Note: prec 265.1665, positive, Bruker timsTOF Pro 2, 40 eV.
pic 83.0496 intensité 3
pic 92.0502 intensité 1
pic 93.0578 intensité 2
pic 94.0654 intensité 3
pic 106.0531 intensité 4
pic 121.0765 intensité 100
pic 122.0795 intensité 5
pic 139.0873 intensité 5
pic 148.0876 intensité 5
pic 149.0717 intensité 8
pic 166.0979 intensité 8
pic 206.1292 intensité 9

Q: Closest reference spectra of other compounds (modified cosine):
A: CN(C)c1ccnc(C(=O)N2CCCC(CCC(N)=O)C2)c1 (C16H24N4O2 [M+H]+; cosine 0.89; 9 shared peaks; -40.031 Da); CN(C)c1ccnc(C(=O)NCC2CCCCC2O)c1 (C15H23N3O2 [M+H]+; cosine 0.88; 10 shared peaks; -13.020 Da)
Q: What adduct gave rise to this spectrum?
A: [M+H]+
Q: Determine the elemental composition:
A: C13H20N4O2
Q: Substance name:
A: 3-{[4-(dimethylamino)pyridin-2-yl]formamido}-3-methylbutanamide
Q: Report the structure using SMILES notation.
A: CN(C)c1ccnc(C(=O)NC(C)(C)CC(N)=O)c1
